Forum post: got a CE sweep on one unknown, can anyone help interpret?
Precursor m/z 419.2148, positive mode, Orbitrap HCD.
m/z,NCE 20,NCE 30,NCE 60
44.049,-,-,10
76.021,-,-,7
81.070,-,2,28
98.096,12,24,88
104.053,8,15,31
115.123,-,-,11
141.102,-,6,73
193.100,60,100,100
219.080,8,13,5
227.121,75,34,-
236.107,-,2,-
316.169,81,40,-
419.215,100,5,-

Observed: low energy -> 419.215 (C18H35N4O3S2+) base peak; high energy -> 193.100 (C7H17N2O2S+) base peak.
{"adduct": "[M+H]+", "fragments": "316.169 C14H26N3O3S+; 227.121 C11H19N2OS+; 219.080 C8H15N2O3S+; 193.100 C7H17N2O2S+; 141.102 C7H13N2O+; 115.123 C6H15N2+; 104.053 C4H10NS+; 98.096 C6H12N+", "formula": "C18H34N4O3S2", "smiles": "CS(=O)(=O)NCC1CCCCN1C(=O)NCC1(N2CCSCC2)CCCC1"}
